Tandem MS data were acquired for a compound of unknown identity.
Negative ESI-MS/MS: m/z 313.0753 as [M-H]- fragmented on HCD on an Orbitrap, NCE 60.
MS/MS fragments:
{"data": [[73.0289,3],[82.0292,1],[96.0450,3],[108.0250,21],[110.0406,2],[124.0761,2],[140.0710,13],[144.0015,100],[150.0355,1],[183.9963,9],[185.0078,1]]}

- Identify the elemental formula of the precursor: C14H15ClFN2O3-
- For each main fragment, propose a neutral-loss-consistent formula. 144.0015 C6H4ClFN-; 140.0710 C7H10NO2-; 108.0250 C6H3FN-
- MolecularFormula: C14H16ClFN2O3
- Sum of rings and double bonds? 7
- Output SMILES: CC1(C(=O)O)CCCN1CC(=O)Nc1ccc(F)cc1Cl
